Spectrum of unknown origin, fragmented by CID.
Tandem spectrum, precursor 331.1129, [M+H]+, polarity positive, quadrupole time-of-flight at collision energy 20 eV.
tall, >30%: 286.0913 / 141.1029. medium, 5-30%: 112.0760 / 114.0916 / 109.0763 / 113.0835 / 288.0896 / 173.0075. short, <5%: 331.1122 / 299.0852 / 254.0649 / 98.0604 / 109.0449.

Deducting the [M+H]+ adduct from the precursor gives 331.1129 - 1.0073 = 330.1056 Da.
72 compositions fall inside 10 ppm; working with C14H19FN2O4S (+2.0 ppm; RDBE 6).
Product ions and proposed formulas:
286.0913 C13H17FNO3S+, loss of formamide (or NH3 + CO) (CH3NO)
141.1029 C7H13N2O+, loss of C7H7FO3S
114.0916 C6H12NO+, loss of C8H8FNO3S
112.0760 C6H10NO+, loss of C8H10FNO3S
109.0763 C6H9N2+, loss of C8H11FO4S
Fragment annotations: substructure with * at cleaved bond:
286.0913 *C1(COC)CCCN1S(=O)(=O)c1ccc(F)cc1C
114.0916 *N1CCCC1(*)COC
112.0760 *N1CCCC1(*)COC
Solution: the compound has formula C14H19FN2O4S and SMILES COCC1(C(N)=O)CCCN1S(=O)(=O)c1ccc(F)cc1C.
